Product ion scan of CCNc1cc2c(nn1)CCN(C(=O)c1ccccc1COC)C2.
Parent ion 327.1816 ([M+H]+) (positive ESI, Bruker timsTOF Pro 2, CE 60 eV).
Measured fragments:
low:
179.060
mid:
77.039 / 122.072 / 146.060 / 147.067 / 148.075 / 149.060 / 150.104 / 177.114 / 182.061
high:
91.054 / 119.050
CCS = 176.3
